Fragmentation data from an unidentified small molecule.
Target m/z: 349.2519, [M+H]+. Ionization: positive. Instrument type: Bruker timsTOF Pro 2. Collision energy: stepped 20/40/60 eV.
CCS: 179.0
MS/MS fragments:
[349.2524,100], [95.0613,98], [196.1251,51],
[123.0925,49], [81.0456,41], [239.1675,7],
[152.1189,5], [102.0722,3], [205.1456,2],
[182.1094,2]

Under [M+H]+, neutral M equals 349.2519 - 1.0073 = 348.2446 Da.
10 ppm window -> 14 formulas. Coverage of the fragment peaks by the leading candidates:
C18H29FN6 +2.4 ppm, 100%
C18H37O4P +4.8 ppm, 76%
C13H32N8OS +7.6 ppm, 98%
Equal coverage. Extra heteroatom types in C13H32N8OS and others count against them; C18H29FN6 stands (+2.4 ppm, RDBE 7).
Fragments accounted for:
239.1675 C12H20FN4+, loss of C6H10N2
196.1251 C10H15FN3+, loss of C8H15N3
152.1189 C8H14N3+, loss of C10H16FN3
123.0925 C7H11N2+, loss of C11H19FN4
95.0613 C5H7N2+, loss of C13H23FN4
81.0456 C4H5N2+, loss of C14H25FN4
Fragment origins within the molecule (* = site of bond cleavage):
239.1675 *CN(C)CC1CC(F)CN1Cc1ccnn1C
196.1251 *CC1CC(F)CN1Cc1ccnn1C
152.1189 *N(C)Cc1nccn1C(C)C
123.0925 *Cc1nccn1C(C)C
The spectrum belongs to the C18H29FN6 compound CC(C)n1ccnc1CN(C)CC1CC(F)CN1Cc1ccnn1C.
